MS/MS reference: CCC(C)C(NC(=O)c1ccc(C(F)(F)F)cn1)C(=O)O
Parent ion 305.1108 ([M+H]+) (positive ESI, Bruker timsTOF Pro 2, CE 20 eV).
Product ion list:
above 30% of base peak at m/z 191.043 [C7H6F3N2O+]; 259.105 [C12H14F3N2O+].
below 5% at m/z 203.043 [C8H6F3N2O+]; 174.016 [C7H3F3NO+]; 241.095 [C12H12F3N2+].
Ion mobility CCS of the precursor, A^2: 167.2
